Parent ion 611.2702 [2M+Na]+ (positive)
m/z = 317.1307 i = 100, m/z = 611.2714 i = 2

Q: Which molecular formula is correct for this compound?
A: C15H22N2O2S
Q: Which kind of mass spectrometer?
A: Bruker timsTOF Pro 2
Q: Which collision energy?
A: 20 eV
Q: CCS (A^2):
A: 235.0
